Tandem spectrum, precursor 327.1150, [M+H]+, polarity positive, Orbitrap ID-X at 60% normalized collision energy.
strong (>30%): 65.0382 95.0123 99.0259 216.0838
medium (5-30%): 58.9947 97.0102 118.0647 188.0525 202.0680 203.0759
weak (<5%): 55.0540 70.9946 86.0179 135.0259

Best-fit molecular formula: C18H18N2O2S
Structure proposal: Cc1cccc(-c2nc(C)c(CCNC(=O)c3ccco3)s2)c1
